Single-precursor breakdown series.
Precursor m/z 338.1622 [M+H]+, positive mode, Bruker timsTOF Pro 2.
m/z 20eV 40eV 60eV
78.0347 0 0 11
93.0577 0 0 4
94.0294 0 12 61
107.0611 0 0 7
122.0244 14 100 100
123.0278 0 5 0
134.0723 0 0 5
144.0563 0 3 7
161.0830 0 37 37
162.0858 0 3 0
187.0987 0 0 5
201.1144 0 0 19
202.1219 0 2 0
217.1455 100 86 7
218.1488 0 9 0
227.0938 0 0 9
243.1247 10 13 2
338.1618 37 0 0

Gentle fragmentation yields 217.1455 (C12H17N4+) as the main ion, while stronger fragmentation makes 122.0244 (C6H4NO2+) the main ion.
FRAGMENTS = 243.1247 C13H15N4O+, 217.1455 C12H17N4+, 201.1144 C11H13N4+, 161.0830 C8H9N4+, 122.0244 C6H4NO2+, 94.0294 C5H4NO+, 78.0347 C5H4N+
FORMULA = C18H19N5O2
NAME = N-[3-tert-butyl-1-(pyridin-2-yl)-1H-pyrazol-5-yl]-6-hydroxypyridine-3-carboxamide
SMILES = CC(C)(C)c1cc(NC(=O)c2ccc(O)nc2)n(-c2ccccn2)n1
